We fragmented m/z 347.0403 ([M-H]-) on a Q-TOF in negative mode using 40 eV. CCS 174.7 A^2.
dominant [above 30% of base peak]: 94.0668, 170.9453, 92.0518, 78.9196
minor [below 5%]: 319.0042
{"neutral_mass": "348.0473", "formula": "C16H17BrN2O2", "fragments": "170.9453 C6H4BrO-, 94.0668 C6H8N-, 92.0518 C6H6N-, 78.9196 Br-", "diagnostic_ions": "78.9196 = bromide", "rdbe": "9", "groups": "amide, nitrile, benzene ring, aryl bromide", "smiles": "C(=O)(NC1CCOc2c(Br)cccc21)C1(C#N)CCCC1"}
